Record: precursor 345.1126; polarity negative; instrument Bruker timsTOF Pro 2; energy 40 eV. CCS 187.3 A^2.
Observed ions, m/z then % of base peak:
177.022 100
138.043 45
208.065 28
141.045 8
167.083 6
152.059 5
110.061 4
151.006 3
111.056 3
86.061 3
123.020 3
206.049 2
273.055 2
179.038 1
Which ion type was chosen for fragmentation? [M-H]-
Possible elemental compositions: C17H19ClN4O2 (+0.6 ppm), C16H19N4O3P (+1.2 ppm), C12H22ClF3N4S (-2.0 ppm), C16H27O2PS2 (+2.5 ppm); 88 CHNOPSFCl formulas within 10 ppm
Elemental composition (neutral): C17H19ClN4O2
Exam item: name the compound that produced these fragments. N-[1-(5-chloro-1H-1,3-benzodiazol-2-yl)ethyl]-2-ethyl-N,5-dimethyl-1,3-oxazole-4-carboxamide
Structure, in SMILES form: CCc1nc(C(=O)N(C)C(C)c2nc3cc(Cl)ccc3[nH]2)c(C)o1
